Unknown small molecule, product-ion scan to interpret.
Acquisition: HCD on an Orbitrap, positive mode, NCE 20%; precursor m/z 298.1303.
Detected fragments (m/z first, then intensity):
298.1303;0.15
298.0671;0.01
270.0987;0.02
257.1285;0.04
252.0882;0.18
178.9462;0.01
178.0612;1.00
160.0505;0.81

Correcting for [M+H]+, the parent compound comes out at 298.1303 - 1.0073 = 297.1230 Da.
Exam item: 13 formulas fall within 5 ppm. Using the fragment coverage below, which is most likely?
C7H17ClFN9O +0.5 ppm, 99%
C15H15N5O2 +1.5 ppm, 99%
C12H16FN5O3 -2.3 ppm, 90%
Rather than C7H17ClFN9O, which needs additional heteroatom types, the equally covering C15H15N5O2 is selected (+1.5 ppm, RDBE 11).
Interpreting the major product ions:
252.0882 C13H10N5O+, loss of ethanol (C2H6O)
160.0505 C8H6N3O+, loss of C7H10N2O
Putative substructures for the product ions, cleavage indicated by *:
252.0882 *c1ncccc1NC(=O)c1cnn2ccc(C)nc12
160.0505 *C(=O)c1cnn2ccc(C)nc12
Formula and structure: C15H15N5O2; CCOc1ncccc1NC(=O)c1cnn2ccc(C)nc12
